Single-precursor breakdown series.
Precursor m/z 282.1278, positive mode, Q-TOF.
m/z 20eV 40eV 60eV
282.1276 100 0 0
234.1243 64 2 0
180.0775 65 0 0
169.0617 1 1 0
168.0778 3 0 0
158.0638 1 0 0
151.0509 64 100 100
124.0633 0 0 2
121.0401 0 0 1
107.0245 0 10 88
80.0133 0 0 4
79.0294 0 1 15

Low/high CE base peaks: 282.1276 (C13H20N3O2S+) / 151.0509 (C7H7N2O2+).
What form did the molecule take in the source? [M+H]+. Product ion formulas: 234.1243 C12H16N3O2+, 180.0775 C8H10N3O2+, 151.0509 C7H7N2O2+, 107.0245 C5H3N2O+, 79.0294 C4H3N2+. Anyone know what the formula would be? C13H19N3O2S. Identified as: 1-{5H,6H,8H-imidazo[2,1-c][1,4]oxazine-2-carbonyl}-2-[(methylsulfanyl)methyl]pyrrolidine. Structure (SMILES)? C1CCN(C(=O)c2cn3c(n2)COCC3)C1CSC.
